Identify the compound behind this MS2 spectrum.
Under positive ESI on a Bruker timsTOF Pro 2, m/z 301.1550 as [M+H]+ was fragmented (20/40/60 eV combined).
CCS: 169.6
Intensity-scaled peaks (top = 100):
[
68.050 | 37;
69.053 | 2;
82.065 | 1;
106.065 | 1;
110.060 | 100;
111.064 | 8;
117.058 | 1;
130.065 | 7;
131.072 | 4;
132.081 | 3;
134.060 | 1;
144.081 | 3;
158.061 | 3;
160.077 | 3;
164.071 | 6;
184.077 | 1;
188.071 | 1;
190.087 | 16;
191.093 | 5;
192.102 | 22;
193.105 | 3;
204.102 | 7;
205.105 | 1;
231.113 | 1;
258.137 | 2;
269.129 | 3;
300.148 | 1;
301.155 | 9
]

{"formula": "C17H20N2O3", "name": "methyl 1-[(3,5-dimethyl-1,2-oxazol-4-yl)methyl]-1,2,3,4-tetrahydroquinoline-5-carboxylate", "smiles": "O=C(OC)c1cccc2c1CCCN2Cc1c(C)noc1C"}
